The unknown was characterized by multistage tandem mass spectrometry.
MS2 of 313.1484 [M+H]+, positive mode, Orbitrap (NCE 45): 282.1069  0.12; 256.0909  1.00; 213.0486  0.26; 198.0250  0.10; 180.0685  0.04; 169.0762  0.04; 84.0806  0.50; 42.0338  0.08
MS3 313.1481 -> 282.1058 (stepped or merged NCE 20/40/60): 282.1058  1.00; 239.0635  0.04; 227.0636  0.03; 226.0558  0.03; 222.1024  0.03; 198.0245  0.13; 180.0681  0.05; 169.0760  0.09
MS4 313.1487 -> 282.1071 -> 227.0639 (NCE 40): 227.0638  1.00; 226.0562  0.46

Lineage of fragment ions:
C17H21N4S+ -(CH5N)-> C16H16N3S+ -(C3H5N)-> C13H11N2S+
FORMULA	C17H20N4S
CLASS	Benzodiazepines
SMILES	Cc1cc2c(s1)Nc1ccccc1N=C2N1CCN(C)CC1
NAME	olanzapine
